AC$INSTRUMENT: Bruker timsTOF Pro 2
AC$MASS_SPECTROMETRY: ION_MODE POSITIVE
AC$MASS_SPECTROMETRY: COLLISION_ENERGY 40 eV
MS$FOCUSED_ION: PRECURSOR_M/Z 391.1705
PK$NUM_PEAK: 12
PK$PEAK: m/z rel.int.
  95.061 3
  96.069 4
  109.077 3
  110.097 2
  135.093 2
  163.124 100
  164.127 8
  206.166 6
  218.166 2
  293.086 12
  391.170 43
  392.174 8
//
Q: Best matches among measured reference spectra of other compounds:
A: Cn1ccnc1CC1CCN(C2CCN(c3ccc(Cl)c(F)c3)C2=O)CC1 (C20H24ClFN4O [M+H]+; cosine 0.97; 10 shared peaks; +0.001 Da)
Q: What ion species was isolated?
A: [M+H]+
Q: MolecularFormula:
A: C20H24ClFN4O
Q: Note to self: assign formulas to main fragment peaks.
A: 293.086 C15H15ClFN2O+; 96.069 C5H8N2+
Q: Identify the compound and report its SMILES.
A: c1cc(N2CCC(N3CCC(Cc4nccn4C)CC3)C2=O)cc(Cl)c1F
